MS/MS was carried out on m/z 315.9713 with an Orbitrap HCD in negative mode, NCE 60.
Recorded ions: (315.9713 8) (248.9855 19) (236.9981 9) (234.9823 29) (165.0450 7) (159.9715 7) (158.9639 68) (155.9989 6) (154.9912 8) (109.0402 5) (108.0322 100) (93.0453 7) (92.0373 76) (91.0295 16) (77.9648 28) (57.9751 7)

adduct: [M-H]-
formula: C11H9Cl2N3O2S
fragments: 234.9823 C11H5Cl2N2-; 158.9639 C6H3Cl2N-; 92.0373 C5H4N2-; 91.0295 C5H3N2-; 77.9648 NO2S-
smiles: c1nccc(Nc2ccc(Cl)c(Cl)c2)c1S(N)(=O)=O
